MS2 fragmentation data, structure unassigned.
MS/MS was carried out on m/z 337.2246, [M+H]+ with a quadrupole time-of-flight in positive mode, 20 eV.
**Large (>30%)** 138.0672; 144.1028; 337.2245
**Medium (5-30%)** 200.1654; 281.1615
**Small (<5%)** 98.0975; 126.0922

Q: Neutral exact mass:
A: 336.2161
Q: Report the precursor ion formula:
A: C17H29N4O3+
Q: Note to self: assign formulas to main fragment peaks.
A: 281.1615 C13H21N4O3+; 200.1654 C11H22NO2+; 144.1028 C7H14NO2+; 138.0672 C6H8N3O+; 126.0922 C7H12NO+
Q: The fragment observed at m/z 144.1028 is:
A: C7H14NO2+
Q: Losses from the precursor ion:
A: C4H8 (butene) to 281.1615
Q: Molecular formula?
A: C17H28N4O3
Q: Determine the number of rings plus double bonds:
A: 6
Q: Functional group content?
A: ester, urea, piperidine, pyrazole
Q: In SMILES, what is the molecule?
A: c1(C)cc(NC(=O)N2CC(C(=O)OC(C)(C)C)CCC2C)n(C)n1
